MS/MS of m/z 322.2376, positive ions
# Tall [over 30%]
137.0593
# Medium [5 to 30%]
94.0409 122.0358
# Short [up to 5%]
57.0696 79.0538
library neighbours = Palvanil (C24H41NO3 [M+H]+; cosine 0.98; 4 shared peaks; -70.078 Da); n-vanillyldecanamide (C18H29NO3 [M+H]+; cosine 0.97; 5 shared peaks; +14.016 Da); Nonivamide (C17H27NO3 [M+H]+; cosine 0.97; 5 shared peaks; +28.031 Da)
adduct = [M+H]+
formula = C19H31NO3
precursor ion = C19H32NO3+
class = Benzenoids > Phenols
name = homodihydrocapsaicin
smiles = COc1cc(CNC(=O)CCCCCCCC(C)C)ccc1O
main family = Solanaceae
instrument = Orbitrap ID-X
collision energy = NCE 60%
